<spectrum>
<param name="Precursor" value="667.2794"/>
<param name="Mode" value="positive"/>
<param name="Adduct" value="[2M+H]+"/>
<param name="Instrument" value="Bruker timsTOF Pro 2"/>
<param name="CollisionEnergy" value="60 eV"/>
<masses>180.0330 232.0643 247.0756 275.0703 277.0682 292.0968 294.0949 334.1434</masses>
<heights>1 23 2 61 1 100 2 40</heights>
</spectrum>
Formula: C16H20ClN5O
Fragments: 334.1434 C16H21ClN5O+, 292.0968 C13H15ClN5O+, 275.0703 C13H12ClN4O+, 232.0643 C12H11ClN3+
Groups: nitrile, urea, pyridine, piperidine, aryl chloride
Smiles: Cc1c(Cl)cnc(N2CCC3C(C2)NC(=O)N3C(C)C)c1C#N
